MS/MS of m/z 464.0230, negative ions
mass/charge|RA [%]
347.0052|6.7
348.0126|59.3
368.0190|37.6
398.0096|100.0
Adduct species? [M+HCOO]-. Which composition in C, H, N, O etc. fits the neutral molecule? C17H10F5NO4S. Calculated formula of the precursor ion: C18H11F5NO6S-. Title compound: (Rac)-PT2399. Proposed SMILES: N#Cc1cc(F)cc(Oc2ccc(S(=O)(=O)C(F)F)c3c2CC(F)(F)C3O)c1. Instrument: Orbitrap ID-X. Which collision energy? 20% (normalized).
